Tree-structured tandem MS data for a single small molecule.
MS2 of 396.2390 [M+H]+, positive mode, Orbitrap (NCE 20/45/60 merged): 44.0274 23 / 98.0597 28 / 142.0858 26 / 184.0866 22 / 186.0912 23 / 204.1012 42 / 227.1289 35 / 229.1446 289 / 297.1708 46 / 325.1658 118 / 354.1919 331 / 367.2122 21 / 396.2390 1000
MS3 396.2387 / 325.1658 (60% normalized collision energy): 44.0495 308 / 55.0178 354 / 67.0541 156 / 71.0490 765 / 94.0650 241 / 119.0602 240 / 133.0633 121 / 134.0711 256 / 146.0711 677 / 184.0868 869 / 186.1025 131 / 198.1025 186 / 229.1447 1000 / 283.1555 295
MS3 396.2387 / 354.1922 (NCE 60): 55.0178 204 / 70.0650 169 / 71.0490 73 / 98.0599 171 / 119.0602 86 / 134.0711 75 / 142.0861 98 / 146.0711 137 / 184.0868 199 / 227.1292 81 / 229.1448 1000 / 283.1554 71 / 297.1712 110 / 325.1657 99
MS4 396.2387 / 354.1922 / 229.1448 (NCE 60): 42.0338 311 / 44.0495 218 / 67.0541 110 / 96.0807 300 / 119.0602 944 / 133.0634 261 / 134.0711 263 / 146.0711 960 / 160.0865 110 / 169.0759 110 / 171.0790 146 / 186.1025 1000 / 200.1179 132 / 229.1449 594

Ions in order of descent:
C22H30N5O2+, minus C4H9N gives C18H21N4O2+
C22H30N5O2+, minus C3H6 gives C19H24N5O2+, minus C6H7NO2 gives C13H17N4+
- What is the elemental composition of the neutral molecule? C22H29N5O2
- Title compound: 5-{5-[1-(propan-2-yl)-1H-1,3-benzodiazol-2-yl]-octahydropyrrolo[3,4-c]pyrrole-2-carbonyl}piperidin-2-one
- Enter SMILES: CC(C)n1c(N2CC3CN(C(=O)C4CCC(=O)NC4)CC3C2)nc2ccccc21
